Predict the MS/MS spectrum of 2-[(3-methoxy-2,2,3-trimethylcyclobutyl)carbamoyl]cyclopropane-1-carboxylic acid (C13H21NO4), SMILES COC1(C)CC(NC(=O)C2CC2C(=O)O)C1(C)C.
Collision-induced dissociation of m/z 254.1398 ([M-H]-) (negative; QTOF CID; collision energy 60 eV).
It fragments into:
83.050	100	C5H7O-
84.046	31
93.071	10	C7H9-
94.030	65	C5H4NO-
110.022	12	C5H4NO2-
110.059	30	C6H8NO-
138.090	21	C8H12NO-
149.098	13
CCS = 163.4
